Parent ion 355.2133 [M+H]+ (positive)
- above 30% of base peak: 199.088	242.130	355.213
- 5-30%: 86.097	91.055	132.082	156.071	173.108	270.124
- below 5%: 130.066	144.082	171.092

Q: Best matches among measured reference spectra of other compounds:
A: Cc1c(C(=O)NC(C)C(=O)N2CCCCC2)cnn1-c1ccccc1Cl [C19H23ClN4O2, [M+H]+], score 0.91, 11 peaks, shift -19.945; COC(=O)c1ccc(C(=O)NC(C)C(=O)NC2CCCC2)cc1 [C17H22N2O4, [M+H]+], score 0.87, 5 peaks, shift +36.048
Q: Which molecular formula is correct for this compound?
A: C20H26N4O2
Q: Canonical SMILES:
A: Cc1ccccc1-n1ncc(C(=O)NC(C)C(=O)N2CCCCC2)c1C
Q: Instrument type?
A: Bruker timsTOF Pro 2
Q: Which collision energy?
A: stepped 20/40/60 eV
Q: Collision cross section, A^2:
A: 197.7
